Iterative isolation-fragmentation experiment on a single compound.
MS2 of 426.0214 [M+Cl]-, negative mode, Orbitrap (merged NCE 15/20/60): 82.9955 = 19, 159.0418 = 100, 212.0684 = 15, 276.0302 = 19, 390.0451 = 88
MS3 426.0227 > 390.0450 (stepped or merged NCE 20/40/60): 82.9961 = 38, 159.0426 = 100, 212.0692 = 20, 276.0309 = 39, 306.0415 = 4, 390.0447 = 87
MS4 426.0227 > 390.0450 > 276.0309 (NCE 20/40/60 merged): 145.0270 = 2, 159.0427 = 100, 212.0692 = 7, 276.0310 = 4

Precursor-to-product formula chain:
C16H16ClF3NO3S2- -(ClH)-> C16H15F3NO3S2- -(C5H6OS)-> C11H9F3NO2S-
1. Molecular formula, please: C16H16F3NO3S2
2. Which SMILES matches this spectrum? O=S(=O)(NC1(c2cccs2)CCOCC1)c1ccc(C(F)(F)F)cc1
